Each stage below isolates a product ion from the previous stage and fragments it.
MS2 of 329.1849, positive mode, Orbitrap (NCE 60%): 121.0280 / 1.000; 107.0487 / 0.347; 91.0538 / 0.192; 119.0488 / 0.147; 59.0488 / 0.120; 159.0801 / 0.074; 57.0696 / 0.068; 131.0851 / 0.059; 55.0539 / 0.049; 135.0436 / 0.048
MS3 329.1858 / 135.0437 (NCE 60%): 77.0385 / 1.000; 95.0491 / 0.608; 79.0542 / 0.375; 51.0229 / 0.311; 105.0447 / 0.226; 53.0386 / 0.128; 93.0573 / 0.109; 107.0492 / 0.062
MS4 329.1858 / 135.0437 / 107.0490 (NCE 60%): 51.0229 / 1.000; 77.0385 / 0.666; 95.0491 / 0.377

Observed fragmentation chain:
C19H25N2O3+, minus C11H18N2O gives C8H7O2+, minus CO gives C7H7O+
Which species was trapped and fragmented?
[M+H]+
Suggest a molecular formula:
C19H24N2O3
Name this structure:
2-butoxy-N-(5-methyl-4,5,6,7-tetrahydro-2,1-benzoxazol-3-yl)benzamide
Putative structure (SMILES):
CCCCOc1ccccc1C(=O)Nc1onc2c1CC(C)CC2
